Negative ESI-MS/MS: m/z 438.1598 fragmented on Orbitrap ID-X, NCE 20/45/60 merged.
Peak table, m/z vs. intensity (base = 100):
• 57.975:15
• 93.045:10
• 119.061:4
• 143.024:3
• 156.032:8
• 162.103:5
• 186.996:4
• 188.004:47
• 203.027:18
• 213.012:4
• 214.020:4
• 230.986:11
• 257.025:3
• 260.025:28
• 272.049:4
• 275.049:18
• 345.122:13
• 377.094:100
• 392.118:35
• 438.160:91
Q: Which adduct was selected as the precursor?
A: [M-H]-
Q: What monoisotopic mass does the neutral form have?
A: 439.1678
Q: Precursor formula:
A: C22H24N5O3S-
Q: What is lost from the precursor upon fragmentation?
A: C2H6O (ethanol) to 392.118
Q: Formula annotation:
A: C22H25N5O3S
Q: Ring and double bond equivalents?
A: 13
Q: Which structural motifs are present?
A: ester; methoxy; benzene ring; pyridine; indole; piperazine
Q: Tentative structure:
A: CCOC(=O)c1[nH]c2ccc(OC)cc2c1NC(=S)N1CCN(c2ccccn2)CC1
Q: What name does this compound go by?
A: ETHYL 5-METHOXY-3-{[4-(PYRIDIN-2-YL)PIPERAZINE-1-CARBOTHIOYL]AMINO}-1H-INDOLE-2-CARBOXYLATE
